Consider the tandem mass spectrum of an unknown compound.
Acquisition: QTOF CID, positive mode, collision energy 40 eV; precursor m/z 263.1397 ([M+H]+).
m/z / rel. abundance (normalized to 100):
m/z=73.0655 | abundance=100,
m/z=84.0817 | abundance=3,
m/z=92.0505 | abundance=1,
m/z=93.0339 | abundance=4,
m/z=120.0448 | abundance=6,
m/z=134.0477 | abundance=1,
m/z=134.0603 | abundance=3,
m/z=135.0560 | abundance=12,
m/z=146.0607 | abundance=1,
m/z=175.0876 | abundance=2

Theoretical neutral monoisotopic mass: 262.1317
Neutral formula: C14H18N2O3
Which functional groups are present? methoxy; benzene ring
Proposed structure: CCOc1cccc(-c2noc(C(C)(C)OC)n2)c1
